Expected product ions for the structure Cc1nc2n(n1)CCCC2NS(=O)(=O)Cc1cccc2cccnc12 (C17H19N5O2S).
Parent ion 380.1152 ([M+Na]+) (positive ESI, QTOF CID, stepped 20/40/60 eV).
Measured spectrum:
m/z:
103.055; 115.055; 140.051; 141.054; 142.065; 175.097; 175.100; 182.055; 182.062; 183.091; 209.020; 221.042; 221.048; 223.041; 380.117
intensity:
0.03; 0.09; 0.02; 0.08; 0.88; 0.09; 0.03; 0.05; 0.05; 0.03; 0.02; 0.06; 0.06; 0.02; 1.00
assignment:
-; -; -; -; C10H8N+; C7H12N4Na+; -; -; -; -; -; -; -; -; C17H19N5NaO2S+
Ion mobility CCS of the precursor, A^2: 182.9
